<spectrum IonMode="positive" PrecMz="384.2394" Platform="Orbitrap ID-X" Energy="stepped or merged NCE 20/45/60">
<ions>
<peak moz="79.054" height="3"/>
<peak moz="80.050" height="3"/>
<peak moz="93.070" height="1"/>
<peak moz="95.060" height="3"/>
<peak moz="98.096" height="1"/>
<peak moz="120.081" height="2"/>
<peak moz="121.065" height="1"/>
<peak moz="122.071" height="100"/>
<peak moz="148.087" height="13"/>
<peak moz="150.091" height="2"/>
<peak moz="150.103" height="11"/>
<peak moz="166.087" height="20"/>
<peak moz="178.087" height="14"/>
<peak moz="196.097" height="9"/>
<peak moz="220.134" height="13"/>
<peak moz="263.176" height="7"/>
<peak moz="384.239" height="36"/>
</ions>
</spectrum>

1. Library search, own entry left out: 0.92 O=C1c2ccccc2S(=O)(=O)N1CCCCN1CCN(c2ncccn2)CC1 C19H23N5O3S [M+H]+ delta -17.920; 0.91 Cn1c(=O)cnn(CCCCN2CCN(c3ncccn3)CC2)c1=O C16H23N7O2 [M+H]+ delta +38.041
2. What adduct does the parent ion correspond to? [M+H]+
3. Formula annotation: C21H29N5O2
4. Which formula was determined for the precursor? C21H30N5O2+
5. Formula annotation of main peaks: 220.134 C13H18NO2+, 178.087 C10H12NO2+, 166.087 C9H12NO2+, 148.087 C8H10N3+, 122.071 C6H8N3+
